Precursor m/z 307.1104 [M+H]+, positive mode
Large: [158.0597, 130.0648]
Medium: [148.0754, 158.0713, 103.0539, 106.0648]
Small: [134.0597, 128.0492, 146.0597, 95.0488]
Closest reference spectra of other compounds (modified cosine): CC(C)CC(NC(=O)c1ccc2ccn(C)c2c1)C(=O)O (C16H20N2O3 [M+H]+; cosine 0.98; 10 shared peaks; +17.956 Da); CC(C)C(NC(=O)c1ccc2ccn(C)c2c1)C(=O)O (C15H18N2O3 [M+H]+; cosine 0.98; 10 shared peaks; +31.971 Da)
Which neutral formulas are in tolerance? C18H14F4 (-0.1 ppm), C10H18F4N2O2S (+2.0 ppm), C15H18N2O3S (-2.3 ppm), C11H21ClF2O5 (-4.7 ppm); 27 CHNOPSFCl formulas within 5 ppm
Top-ranked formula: C15H18N2O3S
Class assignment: Carboxylic acids and derivatives
Tentative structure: CSCCC(NC(=O)c1ccc2ccn(C)c2c1)C(=O)O
Identify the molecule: EiM08-36790
Which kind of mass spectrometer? Orbitrap ID-X
Which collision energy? 60% (normalized)
